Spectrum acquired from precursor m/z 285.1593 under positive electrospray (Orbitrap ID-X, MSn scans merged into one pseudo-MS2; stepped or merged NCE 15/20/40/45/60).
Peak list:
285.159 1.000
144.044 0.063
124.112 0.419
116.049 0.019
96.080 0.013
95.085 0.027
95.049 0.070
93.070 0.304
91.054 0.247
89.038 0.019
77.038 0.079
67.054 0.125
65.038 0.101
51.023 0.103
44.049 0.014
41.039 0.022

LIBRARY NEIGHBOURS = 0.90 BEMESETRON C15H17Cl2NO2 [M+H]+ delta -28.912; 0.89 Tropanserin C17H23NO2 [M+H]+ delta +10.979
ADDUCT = [M+H]+
CANDIDATE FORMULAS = C17H20N2O2 (-1.6 ppm), C10H17FN8O (+3.8 ppm), C12H23F3N2S (-4.9 ppm); 11 CHNOPSFCl formulas within 5 ppm
FORMULA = C17H20N2O2
FRAGMENTS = 124.112 C8H14N+, 95.049 C6H7O+, 93.070 C7H9+, 91.054 C7H7+, 77.038 C6H5+, 67.054 C5H7+, 65.038 C5H5+, 51.023 C4H3+
CLASS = Indoles and derivatives / Indolecarboxylic acids and derivatives
GROUPS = ester, tertiary amine, benzene ring, indole, piperidine, pyrrolidine
NAME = tropisetron
SMILES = CN1C2CCC1CC(OC(=O)c1c[nH]c3ccccc13)C2
